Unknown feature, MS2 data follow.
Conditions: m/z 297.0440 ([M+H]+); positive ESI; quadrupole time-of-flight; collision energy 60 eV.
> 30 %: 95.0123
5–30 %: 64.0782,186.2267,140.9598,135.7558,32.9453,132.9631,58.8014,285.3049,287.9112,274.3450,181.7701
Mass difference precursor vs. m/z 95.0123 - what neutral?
C8H8ClFN2O
Which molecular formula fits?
C13H10ClFN2O3
Propose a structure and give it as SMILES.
NC(=O)c1ccc(CNC(=O)c2ccc(Cl)c(F)c2)o1
